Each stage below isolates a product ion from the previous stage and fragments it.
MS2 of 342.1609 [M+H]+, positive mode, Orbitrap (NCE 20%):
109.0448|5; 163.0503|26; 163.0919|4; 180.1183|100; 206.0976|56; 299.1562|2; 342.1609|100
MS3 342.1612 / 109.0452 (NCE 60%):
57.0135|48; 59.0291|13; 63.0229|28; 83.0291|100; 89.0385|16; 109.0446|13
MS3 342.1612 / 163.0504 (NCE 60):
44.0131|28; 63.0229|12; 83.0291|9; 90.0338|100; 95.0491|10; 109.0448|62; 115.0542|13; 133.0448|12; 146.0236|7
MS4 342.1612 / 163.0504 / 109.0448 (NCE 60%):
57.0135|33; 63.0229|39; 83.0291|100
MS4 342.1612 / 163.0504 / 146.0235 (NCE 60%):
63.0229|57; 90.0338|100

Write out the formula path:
C19H21FN3O2+, minus C12H15N3O2 gives C7H6F+
C19H21FN3O2+, minus C11H14FN gives C8H7N2O2+, minus H3N gives C8H4NO2+
formula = C19H20FN3O2
smiles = NC(=O)c1ccc(NC(=O)N2CCCC2Cc2ccc(F)cc2)cc1
